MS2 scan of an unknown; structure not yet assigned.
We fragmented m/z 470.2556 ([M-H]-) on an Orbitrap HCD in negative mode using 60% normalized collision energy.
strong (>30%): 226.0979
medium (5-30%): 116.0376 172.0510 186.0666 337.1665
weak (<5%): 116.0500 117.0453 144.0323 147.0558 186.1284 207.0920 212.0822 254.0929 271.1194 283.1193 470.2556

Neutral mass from [M-H]-: 470.2556 + 1.0073 = 471.2629 Da.
Got 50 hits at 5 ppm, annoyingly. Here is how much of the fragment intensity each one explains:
C23H34ClN9 +0.7 ppm, 84%
C28H33N5O2 -1.2 ppm, 100%
C19H35FN9O2P -1.4 ppm, 97%
C22H39Cl2N7 -3.2 ppm, 95%
C25H34FN5O3 -3.6 ppm, 100%
Fragment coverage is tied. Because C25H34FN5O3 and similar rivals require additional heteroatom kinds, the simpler C28H33N5O2 is chosen (-1.2 ppm; RDBE 15).
Fragment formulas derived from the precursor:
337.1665 C19H21N4O2-, loss of C9H11N
283.1193 C15H15N4O2-, loss of C13H17N
226.0979 C13H12N3O-, loss of C15H20N2O
207.0920 C14H11N2-, loss of C14H21N3O2
186.0666 C10H8N3O-, loss of C18H24N2O
172.0510 C9H6N3O-, loss of C19H26N2O
116.0376 C7H4N2-, loss of C21H28N3O2
Solution: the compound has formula C28H33N5O2 and SMILES CC1Cc2ccccc2N1C1CCN(C(=O)C2CCCN(C(=O)c3ccc4[nH]ncc4c3)C2)CC1.
